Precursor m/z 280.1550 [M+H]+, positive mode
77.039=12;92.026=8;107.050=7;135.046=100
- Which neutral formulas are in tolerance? C15H21NO4 (+2.4 ppm), C16H17N5 (-2.4 ppm), C10H22ClN5O2 (+5.4 ppm), C16H22FNS (+7.3 ppm); 14 CHNOPSFCl formulas within 10 ppm
- What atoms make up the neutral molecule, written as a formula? C15H21NO4
- Fragment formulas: 135.046 C8H7O2+; 92.026 C6H4O+; 77.039 C6H5+
- What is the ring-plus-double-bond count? 6
- SMILES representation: c1cc(OC)ccc1C(=O)N(CC(=O)O)CC(C)(C)C
- What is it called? 2-[N-(2,2-dimethylpropyl)-1-(4-methoxyphenyl)formamido]acetic acid
- MS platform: Bruker timsTOF Pro 2
- Energy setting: stepped 20/40/60 eV
- Collision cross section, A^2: 164.5
